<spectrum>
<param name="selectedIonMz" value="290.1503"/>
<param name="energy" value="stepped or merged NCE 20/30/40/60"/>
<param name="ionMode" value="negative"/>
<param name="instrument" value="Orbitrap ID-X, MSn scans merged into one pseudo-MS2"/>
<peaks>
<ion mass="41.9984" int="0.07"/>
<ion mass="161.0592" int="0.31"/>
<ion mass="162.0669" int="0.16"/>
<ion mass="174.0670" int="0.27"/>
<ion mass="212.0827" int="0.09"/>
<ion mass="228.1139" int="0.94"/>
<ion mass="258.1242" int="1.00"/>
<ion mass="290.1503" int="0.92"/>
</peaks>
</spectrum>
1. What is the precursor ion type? [M-H]-
2. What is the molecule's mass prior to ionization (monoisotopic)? 291.1583
3. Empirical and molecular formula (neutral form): C15H21N3O3
4. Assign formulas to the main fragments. 258.1242 C14H16N3O2-; 228.1139 C13H14N3O-; 161.0592 C8H7N3O-
5. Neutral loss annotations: CH4O (methanol) to 258.1242
6. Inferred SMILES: COC1(CNc2cc(C)nc3onc(C)c23)CCOCC1
